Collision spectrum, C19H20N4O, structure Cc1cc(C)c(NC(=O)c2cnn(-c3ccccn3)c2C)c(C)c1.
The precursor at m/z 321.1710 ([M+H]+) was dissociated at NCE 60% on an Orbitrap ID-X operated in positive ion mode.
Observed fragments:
peaks <- data.frame(peak_mz = c(78.034, 84.080, 91.054, 96.044, 105.033, 117.057, 119.060, 131.060, 145.039, 146.060, 160.087, 186.066),
  i = c(5, 11, 4, 30, 4, 4, 6, 4, 18, 11, 5, 100))
